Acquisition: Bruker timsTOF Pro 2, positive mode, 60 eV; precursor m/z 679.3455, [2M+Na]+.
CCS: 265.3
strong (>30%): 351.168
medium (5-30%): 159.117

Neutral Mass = 328.1787
Formula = C19H24N2O3
Fragments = 351.168 C19H24N2NaO3+; 159.117 C12H15+
Smiles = Cc1ccc2c(c1)CN(C(=O)COCc1cc(C)on1)C(C)(C)C2
